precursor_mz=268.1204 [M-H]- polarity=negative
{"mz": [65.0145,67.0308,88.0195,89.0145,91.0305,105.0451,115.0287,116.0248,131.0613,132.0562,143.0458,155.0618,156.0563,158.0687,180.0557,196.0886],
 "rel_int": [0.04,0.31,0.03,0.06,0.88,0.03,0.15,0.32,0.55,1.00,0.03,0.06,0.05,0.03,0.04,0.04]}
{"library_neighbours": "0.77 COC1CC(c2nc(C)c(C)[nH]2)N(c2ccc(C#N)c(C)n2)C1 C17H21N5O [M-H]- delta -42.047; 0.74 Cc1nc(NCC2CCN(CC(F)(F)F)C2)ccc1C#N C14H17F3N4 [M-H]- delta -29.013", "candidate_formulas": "C14H15N5O (+0.1 ppm), C11H24FNOS2 (-2.4 ppm), C11H16FN5O2 (-4.2 ppm), C11H21F2NO2S (+5.8 ppm), C8H20ClN5O3 (+8.2 ppm); 15 CHNOPSFCl formulas within 10 ppm", "formula": "C14H15N5O", "smiles": "Cc1nc(NC2CC(O)C2n2cccn2)ccc1C#N", "instrument": "Bruker timsTOF Pro 2", "collision_energy": "60 eV", "ccs": "163.0"}
